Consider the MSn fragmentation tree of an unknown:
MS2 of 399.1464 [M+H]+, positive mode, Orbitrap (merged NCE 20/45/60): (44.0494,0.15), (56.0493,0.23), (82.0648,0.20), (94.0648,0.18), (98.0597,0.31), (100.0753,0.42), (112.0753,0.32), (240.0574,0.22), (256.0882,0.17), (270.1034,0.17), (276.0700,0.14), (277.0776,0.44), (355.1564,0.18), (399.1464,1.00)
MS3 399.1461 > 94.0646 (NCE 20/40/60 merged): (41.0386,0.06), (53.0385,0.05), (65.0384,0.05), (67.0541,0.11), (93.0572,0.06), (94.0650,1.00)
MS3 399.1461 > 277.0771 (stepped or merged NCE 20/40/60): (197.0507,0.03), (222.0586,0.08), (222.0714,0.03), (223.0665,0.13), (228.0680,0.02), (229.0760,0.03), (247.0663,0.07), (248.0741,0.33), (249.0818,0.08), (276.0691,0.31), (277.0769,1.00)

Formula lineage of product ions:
C20H20FN4O4+ -(C14H12FN3O4)-> C6H8N+
C20H20FN4O4+ -(C3H10N2O3)-> C17H10FN2O+
Q: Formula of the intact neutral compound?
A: C20H19FN4O4
Q: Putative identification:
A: Finafloxacin
Q: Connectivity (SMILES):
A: N#Cc1c(N2CC3NCCOC3C2)c(F)cc2c(=O)c(C(=O)O)cn(C3CC3)c12
